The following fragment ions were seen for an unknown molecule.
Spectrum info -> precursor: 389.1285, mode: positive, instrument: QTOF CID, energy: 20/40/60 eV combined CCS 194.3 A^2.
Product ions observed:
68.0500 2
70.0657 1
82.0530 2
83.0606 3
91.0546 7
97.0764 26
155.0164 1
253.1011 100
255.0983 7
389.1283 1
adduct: [M+H]+
formula: C18H20N4O4S
smiles: Cc1ccc(S(=O)(=O)N2CCN(Cc3nc(-c4ccco4)no3)CC2)cc1
name: 1-{[3-(furan-2-yl)-1,2,4-oxadiazol-5-yl]methyl}-4-(4-methylbenzenesulfonyl)piperazine
